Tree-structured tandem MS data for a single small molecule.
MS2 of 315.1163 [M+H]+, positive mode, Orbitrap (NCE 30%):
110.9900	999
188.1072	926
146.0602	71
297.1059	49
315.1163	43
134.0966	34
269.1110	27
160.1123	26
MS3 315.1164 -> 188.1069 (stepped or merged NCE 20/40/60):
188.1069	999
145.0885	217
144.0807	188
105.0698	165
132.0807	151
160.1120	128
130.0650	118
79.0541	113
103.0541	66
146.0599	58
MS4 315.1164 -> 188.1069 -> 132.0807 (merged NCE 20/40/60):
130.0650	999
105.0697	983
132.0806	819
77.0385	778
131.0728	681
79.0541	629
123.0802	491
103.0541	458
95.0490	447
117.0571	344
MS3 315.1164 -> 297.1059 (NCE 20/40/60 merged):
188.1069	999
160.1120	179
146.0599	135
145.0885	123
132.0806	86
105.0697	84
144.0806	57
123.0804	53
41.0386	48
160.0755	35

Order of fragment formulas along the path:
C17H19N2O2S+ -(C5H5NOS)-> C12H14NO+ -(C3H4O)-> C9H10N+
C17H19N2O2S+ -(H2O)-> C17H17N2OS+
Identify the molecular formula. C17H18N2O2S
Proposed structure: Cc1cc(C)cc(N2CCC(NC(=O)c3cccs3)C2=O)c1
